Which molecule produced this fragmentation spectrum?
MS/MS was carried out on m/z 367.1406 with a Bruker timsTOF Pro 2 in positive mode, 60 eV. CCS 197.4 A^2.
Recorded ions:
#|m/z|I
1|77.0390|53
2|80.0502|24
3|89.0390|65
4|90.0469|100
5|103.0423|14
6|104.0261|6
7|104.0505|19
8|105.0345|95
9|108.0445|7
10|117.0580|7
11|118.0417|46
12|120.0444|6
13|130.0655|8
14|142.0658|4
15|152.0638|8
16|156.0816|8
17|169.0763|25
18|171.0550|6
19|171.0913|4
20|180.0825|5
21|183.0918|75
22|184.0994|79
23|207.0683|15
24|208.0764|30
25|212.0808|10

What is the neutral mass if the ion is [M+H]+? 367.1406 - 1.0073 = 366.1333 Da.
Got 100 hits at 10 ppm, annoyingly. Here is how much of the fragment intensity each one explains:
C12H18N10O2S -0.5 ppm, 98%
C10H20FN8O4P +1.1 ppm, 99%
C19H18N4O4 +1.4 ppm, 100%
C13H19N8O3P +4.2 ppm, 98%
Formula C19H18N4O4 matches the most product ion signal (+1.4 ppm, 13 rings plus double bonds).
Fragment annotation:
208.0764 C14H10NO+, loss of C5H9N3O3
184.0994 C12H12N2+, loss of C7H7N2O4
183.0918 C12H11N2+, loss of C7H8N2O4
118.0417 C6H4N3+, loss of C13H15NO4
105.0345 C7H5O+, loss of C12H14N4O3; benzoyl
90.0469 C7H6+, loss of C12H13N4O4
89.0390 C7H5+, loss of C12H14N4O4
80.0502 C5H6N+, loss of C14H13N3O4
77.0390 C6H5+, loss of C13H14N4O4; phenyl
Structural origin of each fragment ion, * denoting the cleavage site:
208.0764 *Cc1ccc(C(=O)Nc2ccccc2*)cc1
184.0994 *c1ccc(Cn2nc(C)c(*)c2C)cc1
183.0918 *c1ccc(Cn2nc(C)c(*)c2C)cc1
105.0345 *C(=O)c1ccc(*)cc1
The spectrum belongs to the C19H18N4O4 compound Cc1nn(Cc2ccc(C(=O)Nc3ccccc3O)cc2)c(C)c1[N+](=O)[O-].
